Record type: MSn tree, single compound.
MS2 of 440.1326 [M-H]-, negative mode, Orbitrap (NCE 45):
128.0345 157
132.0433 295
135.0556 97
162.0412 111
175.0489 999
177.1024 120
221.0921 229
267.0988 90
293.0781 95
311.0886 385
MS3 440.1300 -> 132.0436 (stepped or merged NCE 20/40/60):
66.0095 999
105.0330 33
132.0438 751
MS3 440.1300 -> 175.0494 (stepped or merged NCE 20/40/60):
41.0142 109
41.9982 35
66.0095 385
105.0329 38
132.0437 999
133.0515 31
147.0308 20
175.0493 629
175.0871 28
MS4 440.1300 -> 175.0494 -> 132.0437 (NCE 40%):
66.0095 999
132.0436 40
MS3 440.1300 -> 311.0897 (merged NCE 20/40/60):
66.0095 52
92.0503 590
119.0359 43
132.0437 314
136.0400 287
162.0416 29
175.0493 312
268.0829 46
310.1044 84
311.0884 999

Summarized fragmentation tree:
C19H18N7O6- -(C13H14N3O6)-> C6H4N4-
C19H18N7O6- -(C12H13N2O5)-> C7H5N5O- -(CHNO)-> C6H4N4-
Q: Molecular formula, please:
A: C19H19N7O6
Q: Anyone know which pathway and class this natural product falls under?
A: Alkaloids > Pseudoalkaloids > pteridine alkaloids
Q: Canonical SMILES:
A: O=C(NC(CCC(=O)O)C(=O)O)c1ccc(NCc2cnc3[nH]c(N)nc(=O)c3n2)cc1
Q: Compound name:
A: 2-((4-((2-Amino-4-Oxo-1H-Pteridin-6-Yl)Methylamino)Benzoyl)Amino)Pentanedioic Acid
